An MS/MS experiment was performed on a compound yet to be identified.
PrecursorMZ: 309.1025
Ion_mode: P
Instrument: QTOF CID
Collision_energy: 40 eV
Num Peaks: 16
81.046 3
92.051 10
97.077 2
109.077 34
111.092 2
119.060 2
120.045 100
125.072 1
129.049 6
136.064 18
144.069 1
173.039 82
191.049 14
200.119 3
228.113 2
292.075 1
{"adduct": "[M+H]+", "neutral_mass": "308.0943", "precursor_ion": "C13H17N4O3S+", "fragments": "173.039 C6H9N2O2S+; 136.064 C7H8N2O+; 129.049 C5H9N2S+; 120.045 C7H6NO+; 109.077 C6H9N2+; 81.046 C4H5N2+", "formula": "C13H16N4O3S", "rdbe": "8", "groups": "amide; aniline nitrogen; sulfonamide; benzene ring; imidazole", "smiles": "CCn1cc(S(=O)(=O)Nc2ccc(C(N)=O)cc2)nc1C", "name": "4-(1-ethyl-2-methyl-1H-imidazole-4-sulfonamido)benzamide"}
